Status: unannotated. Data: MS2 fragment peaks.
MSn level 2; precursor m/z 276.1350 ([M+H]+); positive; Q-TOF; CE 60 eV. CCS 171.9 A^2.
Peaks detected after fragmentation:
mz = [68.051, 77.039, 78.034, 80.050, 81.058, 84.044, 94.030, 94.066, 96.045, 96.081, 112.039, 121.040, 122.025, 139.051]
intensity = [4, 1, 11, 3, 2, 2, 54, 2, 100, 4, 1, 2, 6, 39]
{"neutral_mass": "275.1270", "precursor_ion": "C14H18N3O3+", "fragments": "139.051 C6H7N2O2+, 96.045 C5H6NO+, 94.030 C5H4NO+", "formula": "C14H17N3O3", "rdbe": "8", "groups": "amide, phenol, pyridine", "smiles": "Cc1noc(C)c1C(C)(C)NC(=O)c1cncc(O)c1"}
